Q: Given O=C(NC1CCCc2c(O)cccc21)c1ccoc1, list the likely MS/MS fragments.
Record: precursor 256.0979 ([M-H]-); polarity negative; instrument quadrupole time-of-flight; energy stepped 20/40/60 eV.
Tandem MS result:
110.0242   23 C5H4NO2-
115.0544   7 C9H7-
143.0498   51 C10H7O-
145.0654   100 C10H9O-
192.1024   5 C11H14NO2-
256.0977   28 C15H14NO3-
